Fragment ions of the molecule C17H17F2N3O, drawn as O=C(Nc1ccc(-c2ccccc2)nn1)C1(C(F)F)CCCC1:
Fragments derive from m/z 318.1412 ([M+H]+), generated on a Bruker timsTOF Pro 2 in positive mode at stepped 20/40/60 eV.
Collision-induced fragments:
77.039 (17, C6H5+), 79.055 (22, C6H7+), 99.061 (47, C6H8F+), 119.067 (3, C6H9F2+), 155.061 (6, C10H7N2+), 172.087 (3, C10H10N3+), 173.072 (7, C10H9N2O+), 198.067 (23, C11H8N3O+), 222.103 (3, C11H13FN3O+), 250.134 (4, C16H16N3+), 270.140 (2, C16H17FN3+), 300.131 (2, C17H16F2N3+), 318.142 (100, C17H18F2N3O+)
Collision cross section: 175.7
